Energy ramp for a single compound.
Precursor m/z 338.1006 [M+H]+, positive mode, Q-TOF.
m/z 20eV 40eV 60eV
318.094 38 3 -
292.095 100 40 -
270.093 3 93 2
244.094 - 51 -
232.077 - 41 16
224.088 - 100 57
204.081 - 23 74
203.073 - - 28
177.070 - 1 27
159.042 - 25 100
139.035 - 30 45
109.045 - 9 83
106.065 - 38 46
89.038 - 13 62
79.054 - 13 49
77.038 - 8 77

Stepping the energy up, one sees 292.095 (C16H13F3NO+) lose its lead to 159.042 (C8H6F3+).
FRAGMENTS	318.094 C17H14F2NO3+; 292.095 C16H13F3NO+; 204.081 C15H10N+; 203.073 C15H9N+; 159.042 C8H6F3+; 139.035 C8H5F2+; 109.045 C7H6F+; 106.065 C7H8N+
FORMULA	C17H14F3NO3
SMILES	O=C(O)Cc1cccc(NC(=O)Cc2ccccc2C(F)(F)F)c1
